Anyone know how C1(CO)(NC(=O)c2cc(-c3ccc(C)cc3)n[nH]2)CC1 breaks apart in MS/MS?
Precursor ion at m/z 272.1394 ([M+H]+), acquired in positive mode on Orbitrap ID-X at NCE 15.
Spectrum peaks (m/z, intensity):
(70.0648,16) = C4H8N+
(185.0712,9) = C11H9N2O+
(203.0813,100)
(228.1497,2) = C14H18N3+
(254.1288,73) = C15H16N3O+
(255.1127,4) = C15H15N2O2+
(272.1396,11) = C15H18N3O2+
